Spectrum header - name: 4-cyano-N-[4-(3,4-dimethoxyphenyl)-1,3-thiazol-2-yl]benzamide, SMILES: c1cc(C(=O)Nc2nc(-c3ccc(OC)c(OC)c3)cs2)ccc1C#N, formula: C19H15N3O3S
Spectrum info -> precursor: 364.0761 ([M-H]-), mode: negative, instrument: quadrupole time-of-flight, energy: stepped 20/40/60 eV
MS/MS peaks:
146.0251  6%, 170.0363  46%, 306.0346  31% C16H8N3O2S-, 320.0502  6% C17H10N3O2S-, 334.0302  44% C17H8N3O3S-, 348.0456  12% C18H10N3O3S-, 349.0533  27% C18H11N3O3S-, 364.0768  100% C19H14N3O3S-
